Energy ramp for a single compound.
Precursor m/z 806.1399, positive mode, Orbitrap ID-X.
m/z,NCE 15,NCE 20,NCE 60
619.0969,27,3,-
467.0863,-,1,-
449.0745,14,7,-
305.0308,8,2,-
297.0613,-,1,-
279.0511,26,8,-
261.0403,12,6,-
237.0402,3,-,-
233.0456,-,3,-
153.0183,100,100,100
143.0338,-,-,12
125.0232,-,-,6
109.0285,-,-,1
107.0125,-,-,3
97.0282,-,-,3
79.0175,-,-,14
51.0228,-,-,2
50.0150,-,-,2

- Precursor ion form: [M+NH4]+
- Best-fit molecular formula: C34H28O22
- How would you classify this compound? Tannins
- Natural-product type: Shikimates and Phenylpropanoids / Phenolic acids (C6-C1)
- Structure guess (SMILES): Oc1cc(C(=O)OC2C(OC(=O)c3cc(O)c(O)c(O)c3)OC(COC(=O)c3cc(O)c(O)c(O)c3)C(OC(=O)c3cc(O)c(O)c(O)c3)C2O)cc(O)c1O
- What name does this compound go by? 1,2,4,6-tetragalloylglucose
- Organisms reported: Punica granatum, Phyllanthus niruri, Phyllanthus emblica
